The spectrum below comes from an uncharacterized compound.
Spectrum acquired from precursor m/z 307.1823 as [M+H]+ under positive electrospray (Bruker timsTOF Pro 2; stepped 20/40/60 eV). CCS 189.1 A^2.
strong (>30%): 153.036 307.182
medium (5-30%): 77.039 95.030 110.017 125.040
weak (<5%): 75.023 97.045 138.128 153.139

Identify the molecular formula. C17H23FN2O2. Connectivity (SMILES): COc1cc(C(=O)N2CCC3(CCNCC3)CC2)ccc1F.
